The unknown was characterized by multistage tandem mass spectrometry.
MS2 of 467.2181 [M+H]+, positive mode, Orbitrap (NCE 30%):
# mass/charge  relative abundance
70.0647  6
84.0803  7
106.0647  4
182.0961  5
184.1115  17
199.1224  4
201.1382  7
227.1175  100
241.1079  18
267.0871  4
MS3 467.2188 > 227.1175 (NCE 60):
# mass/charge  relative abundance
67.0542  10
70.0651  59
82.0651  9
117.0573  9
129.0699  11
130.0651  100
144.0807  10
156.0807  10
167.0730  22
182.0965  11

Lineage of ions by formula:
C27H27N6O2+ -(C13H12N4O)-> C14H15N2O+
Formula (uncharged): C27H26N6O2. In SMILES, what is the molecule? O=C(Nc1cccc(Cn2nc3ccccn3c2=O)c1)N1CCCC(c2cc3ccccc3[nH]2)C1.
